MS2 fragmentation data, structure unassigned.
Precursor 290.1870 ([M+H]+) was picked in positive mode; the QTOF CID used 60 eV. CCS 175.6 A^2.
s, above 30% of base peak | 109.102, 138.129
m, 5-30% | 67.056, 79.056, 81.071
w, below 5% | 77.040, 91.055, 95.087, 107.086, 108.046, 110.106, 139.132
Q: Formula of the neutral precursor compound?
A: C16H23N3O2
Q: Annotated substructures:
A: amide; phenol; secondary amine; pyridine; piperidine
Q: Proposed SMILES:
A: Oc1cncc(CNC(=O)C2NCCC3CCCCC32)c1
